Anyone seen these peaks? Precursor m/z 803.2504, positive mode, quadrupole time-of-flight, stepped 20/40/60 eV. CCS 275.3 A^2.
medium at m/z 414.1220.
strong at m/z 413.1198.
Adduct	[2M+Na]+
Formula	C19H17F3N4O2
